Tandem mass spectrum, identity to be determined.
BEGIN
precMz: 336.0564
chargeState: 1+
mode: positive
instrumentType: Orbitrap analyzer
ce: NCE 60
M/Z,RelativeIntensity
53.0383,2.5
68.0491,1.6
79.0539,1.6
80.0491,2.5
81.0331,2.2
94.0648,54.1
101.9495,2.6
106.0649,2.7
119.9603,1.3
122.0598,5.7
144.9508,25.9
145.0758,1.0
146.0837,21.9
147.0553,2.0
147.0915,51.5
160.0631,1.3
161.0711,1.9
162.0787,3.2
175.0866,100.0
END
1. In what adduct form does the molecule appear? [M+H]+
2. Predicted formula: C15H14ClN3O2S
3. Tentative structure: Cn1cc(-c2ccco2)nc1CCNC(=O)c1ccc(Cl)s1
